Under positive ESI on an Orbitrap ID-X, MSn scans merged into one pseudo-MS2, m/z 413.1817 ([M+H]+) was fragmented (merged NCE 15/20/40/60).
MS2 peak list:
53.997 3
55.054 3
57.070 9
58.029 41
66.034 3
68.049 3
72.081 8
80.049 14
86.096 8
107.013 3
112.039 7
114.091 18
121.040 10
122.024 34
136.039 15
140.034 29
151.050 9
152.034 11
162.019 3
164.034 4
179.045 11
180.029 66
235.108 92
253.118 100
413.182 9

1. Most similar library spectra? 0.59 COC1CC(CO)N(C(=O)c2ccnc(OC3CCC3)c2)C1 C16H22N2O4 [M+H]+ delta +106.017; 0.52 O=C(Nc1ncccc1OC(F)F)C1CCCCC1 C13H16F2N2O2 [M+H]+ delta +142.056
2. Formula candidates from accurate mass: C19H32ClF2O3P (-0.3 ppm), C21H24N4O5 (-0.6 ppm), C18H33FO5S2 (-2.2 ppm); 62 CHNOPSFCl formulas within 5 ppm
3. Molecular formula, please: C21H24N4O5
4. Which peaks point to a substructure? 57.070 = butyl cation
5. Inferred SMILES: c1(=O)c(-c2nc(-c3ccc(OC)c(OC)c3)no2)cccn1CC(=O)NC(C)CC
6. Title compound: N-(BUTAN-2-YL)-2-{3-[3-(3,4-DIMETHOXYPHENYL)-1,2,4-OXADIAZOL-5-YL]-2-OXO-1,2-DIHYDROPYRIDIN-1-YL}ACETAMIDE
